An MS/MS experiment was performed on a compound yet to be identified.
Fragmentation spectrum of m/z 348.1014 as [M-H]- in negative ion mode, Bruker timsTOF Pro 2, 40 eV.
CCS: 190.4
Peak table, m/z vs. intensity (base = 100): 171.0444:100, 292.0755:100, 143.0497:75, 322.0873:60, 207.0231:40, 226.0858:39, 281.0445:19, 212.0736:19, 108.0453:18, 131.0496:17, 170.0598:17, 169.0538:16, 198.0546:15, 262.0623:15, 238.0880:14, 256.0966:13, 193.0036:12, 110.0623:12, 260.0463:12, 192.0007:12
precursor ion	C18H19ClNO4-
fragments	322.0873 C16H17ClNO4-, 292.0755 C15H15ClNO3-, 143.0497 C10H7O-
formula	C18H20ClNO4
rdbe	9
smiles	C#CC(NC(=O)c1cc(Cl)c2c(c1)OCCCO2)C1CCOCC1
